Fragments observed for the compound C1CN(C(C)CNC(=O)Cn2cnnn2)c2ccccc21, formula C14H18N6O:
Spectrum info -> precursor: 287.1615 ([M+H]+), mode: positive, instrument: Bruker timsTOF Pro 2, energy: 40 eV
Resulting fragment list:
strong (>30%): 83.061 [C4H7N2+] 146.097 [C10H12N+]
medium (5-30%): 70.065 [C4H8N+] 112.089 117.057 [C8H7N+] 118.065 [C8H8N+] 119.073 [C8H9N+] 120.079 130.067 [C9H8N+] 131.071 144.081 [C10H10N+] 160.113 [C11H14N+]
Ion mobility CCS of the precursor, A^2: 165.2
